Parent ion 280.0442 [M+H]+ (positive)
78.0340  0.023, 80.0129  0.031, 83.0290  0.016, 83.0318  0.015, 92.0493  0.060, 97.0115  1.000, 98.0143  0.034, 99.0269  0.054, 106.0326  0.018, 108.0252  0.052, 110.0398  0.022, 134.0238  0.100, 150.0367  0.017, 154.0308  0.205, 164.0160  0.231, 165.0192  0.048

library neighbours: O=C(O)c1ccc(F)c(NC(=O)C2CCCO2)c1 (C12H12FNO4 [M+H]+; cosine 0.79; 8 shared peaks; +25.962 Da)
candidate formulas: C13H10FNO3S (+1.4 ppm), C6H16ClFN3O2PS (-1.5 ppm), C8H13F4NOS2 (-2.0 ppm), C6H15FNO6PS (+9.9 ppm); 44 CHNOPSFCl formulas within 10 ppm
formula: C13H10FNO3S
groups: carboxylic acid, amide, benzene ring, thiophene, aryl fluoride
name: 2-fluoro-5-[2-(thiophen-3-yl)acetamido]benzoic acid
smiles: c1cc(NC(=O)Cc2ccsc2)cc(C(=O)O)c1F
instrument: Bruker timsTOF Pro 2
collision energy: 40 eV
ccs: 164.0
